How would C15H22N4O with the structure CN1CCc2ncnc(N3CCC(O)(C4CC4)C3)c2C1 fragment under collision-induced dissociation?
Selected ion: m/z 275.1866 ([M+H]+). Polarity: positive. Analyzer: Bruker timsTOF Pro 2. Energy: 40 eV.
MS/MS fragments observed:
134.072|20; 136.087|26; 148.087|26; 149.095|15; 164.118|19; 188.116|15; 214.135|13; 232.145|100
CCS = 166.8
